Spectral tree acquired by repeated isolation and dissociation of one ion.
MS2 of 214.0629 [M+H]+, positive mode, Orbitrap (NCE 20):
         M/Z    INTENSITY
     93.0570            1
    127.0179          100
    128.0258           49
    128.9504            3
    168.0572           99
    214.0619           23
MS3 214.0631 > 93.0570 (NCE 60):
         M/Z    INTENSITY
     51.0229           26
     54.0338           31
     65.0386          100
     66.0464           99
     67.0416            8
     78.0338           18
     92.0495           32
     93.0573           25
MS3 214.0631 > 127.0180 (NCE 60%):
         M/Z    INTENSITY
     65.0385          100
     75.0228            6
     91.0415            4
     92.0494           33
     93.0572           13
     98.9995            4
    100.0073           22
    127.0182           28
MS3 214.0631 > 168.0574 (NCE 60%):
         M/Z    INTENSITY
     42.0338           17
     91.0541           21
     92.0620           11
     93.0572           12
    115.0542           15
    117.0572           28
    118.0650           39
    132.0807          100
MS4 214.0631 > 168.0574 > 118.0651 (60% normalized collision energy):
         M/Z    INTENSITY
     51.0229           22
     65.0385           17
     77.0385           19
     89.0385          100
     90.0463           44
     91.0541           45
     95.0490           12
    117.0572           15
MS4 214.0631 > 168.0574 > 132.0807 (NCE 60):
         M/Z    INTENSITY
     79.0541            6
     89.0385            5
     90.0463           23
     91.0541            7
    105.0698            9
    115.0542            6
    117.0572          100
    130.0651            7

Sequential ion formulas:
C10H13ClNO2+ -(C4H6ClO2)-> C6H7N+
C10H13ClNO2+ -(CH2O2)-> C9H11ClN+ -(CH3Cl)-> C8H8N+
C10H13ClNO2+ -(CH2O2)-> C9H11ClN+ -(ClH)-> C9H10N+
{"formula": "C10H12ClNO2", "smiles": "CC(C)(Nc1ccc(Cl)cc1)C(=O)O"}
